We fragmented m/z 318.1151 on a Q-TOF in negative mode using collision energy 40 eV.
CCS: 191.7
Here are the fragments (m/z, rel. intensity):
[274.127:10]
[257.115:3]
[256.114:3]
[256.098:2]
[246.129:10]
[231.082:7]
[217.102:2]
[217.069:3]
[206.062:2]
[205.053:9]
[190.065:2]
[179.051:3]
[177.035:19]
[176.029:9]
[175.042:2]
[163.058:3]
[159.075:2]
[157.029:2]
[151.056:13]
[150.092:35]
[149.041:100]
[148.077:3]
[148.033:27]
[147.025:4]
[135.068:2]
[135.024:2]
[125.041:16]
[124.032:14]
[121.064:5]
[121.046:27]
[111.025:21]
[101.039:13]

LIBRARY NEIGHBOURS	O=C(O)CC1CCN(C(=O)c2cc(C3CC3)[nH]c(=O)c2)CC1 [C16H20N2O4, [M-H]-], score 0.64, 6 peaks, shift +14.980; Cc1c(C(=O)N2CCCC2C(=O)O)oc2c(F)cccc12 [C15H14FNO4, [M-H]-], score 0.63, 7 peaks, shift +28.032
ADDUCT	[M-H]-
FORMULA	C17H18FNO4
SMILES	CC1CN(C(=O)C2=Cc3cc(F)ccc3OC2)CCC1C(=O)O
NAME	1-(6-fluoro-2H-chromene-3-carbonyl)-3-methylpiperidine-4-carboxylic acid
